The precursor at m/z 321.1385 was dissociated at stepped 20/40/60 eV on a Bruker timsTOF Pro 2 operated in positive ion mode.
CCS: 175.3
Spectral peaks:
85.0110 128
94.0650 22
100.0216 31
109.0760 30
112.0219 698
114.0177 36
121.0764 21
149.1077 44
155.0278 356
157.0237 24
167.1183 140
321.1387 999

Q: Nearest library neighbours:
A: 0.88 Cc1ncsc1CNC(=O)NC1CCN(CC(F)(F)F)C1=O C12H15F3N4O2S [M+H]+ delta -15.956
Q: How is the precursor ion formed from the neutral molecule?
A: [M+H]+
Q: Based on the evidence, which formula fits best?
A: C15H20N4O2S
Q: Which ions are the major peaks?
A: 167.1183 C9H15N2O+, 155.0278 C6H7N2OS+, 149.1077 C9H13N2+, 112.0219 C5H6NS+, 100.0216 C4H6NS+
Q: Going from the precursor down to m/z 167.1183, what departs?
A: C6H6N2OS
Q: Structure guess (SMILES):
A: CCn1cc(C2OCCC2C(=O)NCc2scnc2C)cn1
